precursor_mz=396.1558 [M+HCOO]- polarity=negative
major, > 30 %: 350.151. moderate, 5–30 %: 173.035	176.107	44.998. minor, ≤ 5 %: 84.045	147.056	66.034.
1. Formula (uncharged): C20H21N3O3
2. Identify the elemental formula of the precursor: C21H22N3O5-
3. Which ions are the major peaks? 350.151 C20H20N3O3-; 176.107 C11H14NO-; 173.035 C9H5N2O2-; 147.056 C8H7N2O-; 84.045 C4H6NO-
4. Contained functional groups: urea; benzene ring; morpholine
5. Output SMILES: c1(CC2CN(C(=O)Nc3ccc4oc(C)nc4c3)CCO2)ccccc1
6. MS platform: Orbitrap ID-X
7. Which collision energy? NCE 20%
